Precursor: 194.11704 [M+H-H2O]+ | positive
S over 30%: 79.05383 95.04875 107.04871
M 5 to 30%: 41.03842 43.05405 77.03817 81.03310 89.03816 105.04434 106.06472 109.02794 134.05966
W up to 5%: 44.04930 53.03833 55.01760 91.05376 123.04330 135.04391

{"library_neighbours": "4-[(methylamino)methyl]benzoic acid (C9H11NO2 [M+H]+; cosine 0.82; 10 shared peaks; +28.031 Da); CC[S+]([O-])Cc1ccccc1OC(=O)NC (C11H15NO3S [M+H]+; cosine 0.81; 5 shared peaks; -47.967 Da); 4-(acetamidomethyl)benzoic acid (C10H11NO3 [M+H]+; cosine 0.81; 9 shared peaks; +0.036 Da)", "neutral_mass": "211.1208", "candidate_formulas": "C9H19F2NS (-1.4 ppm), C6H18ClN5O (+1.6 ppm), C11H17NO3 (-2.4 ppm), C5H18N5O2P (+2.4 ppm)", "formula": "C11H17NO3", "fragments": "107.04871 C7H7O+; 95.04875 C6H7O+; 79.05383 C6H7+", "smiles": "CC(C)NCC(O)c1ccc(O)c(O)c1", "name": "Isoproterenol", "instrument": "Orbitrap ID-X", "collision_energy": "NCE 60"}
